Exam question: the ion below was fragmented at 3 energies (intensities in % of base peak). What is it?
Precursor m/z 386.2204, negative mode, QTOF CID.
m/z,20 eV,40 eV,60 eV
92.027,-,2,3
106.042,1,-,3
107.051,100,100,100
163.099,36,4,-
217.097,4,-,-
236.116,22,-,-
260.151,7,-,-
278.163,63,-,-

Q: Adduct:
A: [M-H]-
Q: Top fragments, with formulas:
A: 278.163 C13H20N5O2-; 236.116 C10H14N5O2-; 107.051 C7H7O-
Q: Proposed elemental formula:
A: C20H29N5O3
Q: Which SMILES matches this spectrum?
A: Cc1cccc(OCC(O)CN(C(=O)NCc2nnc3n2CCC3)C(C)C)c1
